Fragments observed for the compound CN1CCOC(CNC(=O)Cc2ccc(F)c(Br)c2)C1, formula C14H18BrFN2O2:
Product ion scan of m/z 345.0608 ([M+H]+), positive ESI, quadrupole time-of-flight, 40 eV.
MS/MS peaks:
70.066 7
72.081 7
86.097 15
88.076 15
96.081 7
100.076 5
102.092 6
112.076 3
114.092 100
131.119 15
186.956 27
227.981 2
229.981 3
